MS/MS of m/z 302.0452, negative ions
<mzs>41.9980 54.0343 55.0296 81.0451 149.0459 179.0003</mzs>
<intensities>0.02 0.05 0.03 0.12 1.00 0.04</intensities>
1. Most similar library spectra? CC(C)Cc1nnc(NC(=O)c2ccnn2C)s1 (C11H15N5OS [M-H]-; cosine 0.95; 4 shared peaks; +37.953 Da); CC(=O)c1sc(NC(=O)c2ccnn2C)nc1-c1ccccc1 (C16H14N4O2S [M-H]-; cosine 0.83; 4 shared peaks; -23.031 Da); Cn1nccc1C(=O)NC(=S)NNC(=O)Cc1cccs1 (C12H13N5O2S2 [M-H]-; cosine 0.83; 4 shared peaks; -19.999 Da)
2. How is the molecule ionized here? [M-H]-
3. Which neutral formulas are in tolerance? C13H10ClN5O2 (+0.6 ppm), C10H19ClFNO2S2 (-1.7 ppm), C8H15FNO8P (+1.8 ppm); 30 CHNOPSFCl formulas within 5 ppm
4. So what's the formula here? C13H10ClN5O2
5. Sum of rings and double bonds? 11
6. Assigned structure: Cn1nccc1C(=O)Nc1nnc(-c2ccccc2Cl)o1
7. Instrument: Orbitrap ID-X
8. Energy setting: NCE 60
